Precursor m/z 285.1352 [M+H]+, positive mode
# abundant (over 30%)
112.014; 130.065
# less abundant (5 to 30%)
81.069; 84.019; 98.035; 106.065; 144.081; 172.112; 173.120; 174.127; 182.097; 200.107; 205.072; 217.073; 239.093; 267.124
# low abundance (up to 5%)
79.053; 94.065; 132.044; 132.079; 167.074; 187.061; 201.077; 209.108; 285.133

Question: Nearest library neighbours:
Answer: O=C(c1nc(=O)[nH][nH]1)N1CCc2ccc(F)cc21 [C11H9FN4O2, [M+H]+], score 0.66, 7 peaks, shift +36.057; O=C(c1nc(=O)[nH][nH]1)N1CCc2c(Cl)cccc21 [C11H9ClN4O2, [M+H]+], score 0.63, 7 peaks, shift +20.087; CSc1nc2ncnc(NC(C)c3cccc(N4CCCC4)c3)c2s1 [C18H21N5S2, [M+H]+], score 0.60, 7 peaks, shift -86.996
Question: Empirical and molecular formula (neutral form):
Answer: C15H16N4O2
Question: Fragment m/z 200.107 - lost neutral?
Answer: C2H3N3O
Question: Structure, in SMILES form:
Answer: O=C(c1nc(=O)[nH][nH]1)N1CC2(CCCC2)c2ccccc21
Question: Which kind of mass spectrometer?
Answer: Bruker timsTOF Pro 2
Question: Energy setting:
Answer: 40 eV
Question: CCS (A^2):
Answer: 165.2
